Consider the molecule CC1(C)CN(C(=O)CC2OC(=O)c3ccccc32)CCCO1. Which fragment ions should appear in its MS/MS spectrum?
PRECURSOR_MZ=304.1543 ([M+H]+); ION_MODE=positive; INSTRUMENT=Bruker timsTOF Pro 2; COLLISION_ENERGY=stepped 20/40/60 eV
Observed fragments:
less abundant, 5–30 %:
84.0815 105.0343 112.1130 130.1237
abundant, > 30 %:
133.0294 286.1441 304.1547
CCS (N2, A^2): 171.2
